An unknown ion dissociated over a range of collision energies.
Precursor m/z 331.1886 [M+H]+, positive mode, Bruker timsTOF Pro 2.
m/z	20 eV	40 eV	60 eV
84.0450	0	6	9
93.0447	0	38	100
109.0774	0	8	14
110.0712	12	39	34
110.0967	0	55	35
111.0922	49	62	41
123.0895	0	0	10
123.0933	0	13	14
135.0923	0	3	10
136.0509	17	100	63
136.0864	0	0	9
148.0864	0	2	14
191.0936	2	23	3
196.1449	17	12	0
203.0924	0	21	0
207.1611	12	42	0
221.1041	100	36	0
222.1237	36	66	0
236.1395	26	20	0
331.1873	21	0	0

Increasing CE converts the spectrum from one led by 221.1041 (C10H13N4O2+) to one led by 93.0447 (C5H5N2+).
{"fragments": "222.1237 C11H16N3O2+, 221.1041 C10H13N4O2+, 203.0924 C10H11N4O+, 196.1449 C10H18N3O+, 191.0936 C9H11N4O+, 148.0864 C8H10N3+, 136.0509 C6H6N3O+, 123.0933 C7H11N2+", "formula": "C16H22N6O2", "smiles": "Cc1nccc(NC(=O)NC2CCOC2c2c(C)nn(C)c2C)n1"}
